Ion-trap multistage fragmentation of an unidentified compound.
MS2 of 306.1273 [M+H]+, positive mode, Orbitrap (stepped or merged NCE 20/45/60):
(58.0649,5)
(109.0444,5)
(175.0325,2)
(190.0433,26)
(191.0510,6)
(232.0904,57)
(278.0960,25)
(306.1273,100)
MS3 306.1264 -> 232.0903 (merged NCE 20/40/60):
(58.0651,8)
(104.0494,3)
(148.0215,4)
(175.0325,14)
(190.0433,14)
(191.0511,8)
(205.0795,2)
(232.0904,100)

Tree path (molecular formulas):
C15H20N3O2S+ -(C3H6O2)-> C12H14N3S+
1. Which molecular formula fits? C15H19N3O2S
2. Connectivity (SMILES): CCCNc1ncnc2sc3c(c12)C(C(=O)OCC)CC3
